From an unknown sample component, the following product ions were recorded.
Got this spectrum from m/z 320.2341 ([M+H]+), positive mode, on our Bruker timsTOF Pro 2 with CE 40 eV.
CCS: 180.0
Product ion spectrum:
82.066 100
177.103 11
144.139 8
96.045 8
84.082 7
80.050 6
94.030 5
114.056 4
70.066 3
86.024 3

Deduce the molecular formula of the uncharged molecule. C18H29N3O2. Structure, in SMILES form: CC(C)COC1CCN(C(=O)c2cccn2C2CCNCC2)C1.
